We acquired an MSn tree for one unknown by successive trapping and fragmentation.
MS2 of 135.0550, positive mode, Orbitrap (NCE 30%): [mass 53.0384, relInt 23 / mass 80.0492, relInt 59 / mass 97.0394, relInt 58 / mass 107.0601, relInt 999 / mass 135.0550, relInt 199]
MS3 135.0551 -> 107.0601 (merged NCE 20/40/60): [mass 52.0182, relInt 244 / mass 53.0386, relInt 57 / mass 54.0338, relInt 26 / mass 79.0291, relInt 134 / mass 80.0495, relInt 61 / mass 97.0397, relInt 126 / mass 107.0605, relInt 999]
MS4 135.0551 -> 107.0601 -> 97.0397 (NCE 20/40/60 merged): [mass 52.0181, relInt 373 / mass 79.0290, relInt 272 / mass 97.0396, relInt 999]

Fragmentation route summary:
C7H7N2O+ -(CO)-> C6H7N2+
ADDUCT	[M+H-H2O]+
FORMULA	C7H8N2O2
SMILES	O=C(O)CCc1cnccn1
NAME	3-(Pyrazin-2-yl)propanoic acid
